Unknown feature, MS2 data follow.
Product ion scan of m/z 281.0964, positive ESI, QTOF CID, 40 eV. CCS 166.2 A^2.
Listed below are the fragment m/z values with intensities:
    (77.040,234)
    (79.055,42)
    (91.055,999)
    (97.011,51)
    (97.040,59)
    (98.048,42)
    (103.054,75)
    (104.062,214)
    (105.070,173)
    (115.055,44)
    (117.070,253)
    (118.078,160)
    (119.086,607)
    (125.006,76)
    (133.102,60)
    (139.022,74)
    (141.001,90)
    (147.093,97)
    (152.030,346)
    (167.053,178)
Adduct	[M+H]+
Formula	C13H16N2O3S
Smiles	Cc1nonc1CS(=O)(=O)c1ccc(C(C)C)cc1
Name	3-methyl-4-{[4-(propan-2-yl)benzenesulfonyl]methyl}-1,2,5-oxadiazole
